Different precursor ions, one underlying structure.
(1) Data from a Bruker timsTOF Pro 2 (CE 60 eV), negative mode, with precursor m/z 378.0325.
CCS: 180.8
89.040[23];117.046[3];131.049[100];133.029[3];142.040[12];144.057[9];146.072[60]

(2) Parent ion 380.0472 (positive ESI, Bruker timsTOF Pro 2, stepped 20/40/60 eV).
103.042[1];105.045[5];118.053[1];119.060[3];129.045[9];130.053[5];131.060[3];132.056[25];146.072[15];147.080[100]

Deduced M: 379.0398 from 378.0325 as [M-H]-; 379.0399 from 380.0472 as [M+H]+.
Formula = C16H14ClN3O4S
Fragments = from the [M+H]+ precursor, 146.072 C8H8N3+; 132.056 C7H6N3+; 130.053 C8H6N2+; 129.045 C8H5N2+
Smiles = CNc1ccc(C#N)cc1NS(=O)(=O)c1cc(C(=O)O)cc(C)c1Cl
